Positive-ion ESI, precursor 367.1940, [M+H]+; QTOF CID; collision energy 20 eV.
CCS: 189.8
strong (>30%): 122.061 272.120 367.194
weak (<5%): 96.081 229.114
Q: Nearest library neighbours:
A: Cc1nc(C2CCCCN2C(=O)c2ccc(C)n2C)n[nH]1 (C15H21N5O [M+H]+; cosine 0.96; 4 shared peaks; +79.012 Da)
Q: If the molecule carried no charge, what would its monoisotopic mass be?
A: 366.1856
Q: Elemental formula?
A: C21H23FN4O
Q: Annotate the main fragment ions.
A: 272.120 C15H15FN3O+, 122.061 C7H8NO+, 96.081 C6H10N+
Q: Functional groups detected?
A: amide, benzene ring, piperidine, imidazole, aryl fluoride
Q: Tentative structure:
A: Cc1ccn(C)c1C(=O)N1CCCCC1c1nc(-c2cccc(F)c2)c[nH]1
